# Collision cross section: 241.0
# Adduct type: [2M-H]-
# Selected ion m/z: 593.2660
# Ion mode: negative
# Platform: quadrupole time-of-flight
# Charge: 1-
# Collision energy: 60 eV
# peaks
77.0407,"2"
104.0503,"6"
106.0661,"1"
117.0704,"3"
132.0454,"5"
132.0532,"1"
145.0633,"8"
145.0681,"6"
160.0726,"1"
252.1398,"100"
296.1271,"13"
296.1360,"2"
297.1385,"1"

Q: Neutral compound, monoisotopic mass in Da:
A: 297.1365
Q: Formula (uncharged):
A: C18H19NO3
Q: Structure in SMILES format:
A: Cc1cccc(CCC(=O)NCc2cccc(C(=O)O)c2)c1
Q: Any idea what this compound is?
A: 3-{[3-(3-methylphenyl)propanamido]methyl}benzoic acid
